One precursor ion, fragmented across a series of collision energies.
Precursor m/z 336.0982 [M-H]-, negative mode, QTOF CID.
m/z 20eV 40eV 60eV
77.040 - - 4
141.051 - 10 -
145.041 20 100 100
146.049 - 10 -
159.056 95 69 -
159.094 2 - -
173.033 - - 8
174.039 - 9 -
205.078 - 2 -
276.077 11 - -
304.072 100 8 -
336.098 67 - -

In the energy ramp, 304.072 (C17H10N3O3-) starts as the base peak and 145.041 (C8H5N2O-) ends as it.
1. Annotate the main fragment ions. 304.072 C17H10N3O3-, 276.077 C16H10N3O2-, 159.056 C9H7N2O-, 146.049 C8H6N2O-, 145.041 C8H5N2O-
2. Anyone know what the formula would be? C18H15N3O4
3. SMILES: COC(=O)c1ccccc1NC(=O)Cn1cnc2ccccc2c1=O
